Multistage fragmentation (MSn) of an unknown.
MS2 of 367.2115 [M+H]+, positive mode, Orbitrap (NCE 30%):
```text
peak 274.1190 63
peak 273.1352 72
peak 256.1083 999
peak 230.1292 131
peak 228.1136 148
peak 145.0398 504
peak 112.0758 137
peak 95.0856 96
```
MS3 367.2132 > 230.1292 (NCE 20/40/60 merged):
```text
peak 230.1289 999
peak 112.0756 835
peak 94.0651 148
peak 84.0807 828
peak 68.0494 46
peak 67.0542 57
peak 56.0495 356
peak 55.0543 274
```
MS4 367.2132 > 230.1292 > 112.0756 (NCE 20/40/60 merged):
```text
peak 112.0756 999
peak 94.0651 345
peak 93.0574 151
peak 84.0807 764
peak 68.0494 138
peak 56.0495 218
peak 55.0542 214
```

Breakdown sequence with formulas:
C21H27N4O2+ -(C8H11NO)-> C13H16N3O+ -(C7H6N2)-> C6H10NO+
- Provide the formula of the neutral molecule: C21H26N4O2
- Enter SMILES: O=C(NCCC1=CCCC1)N1CCC(c2nc(-c3ccccc3)no2)CC1
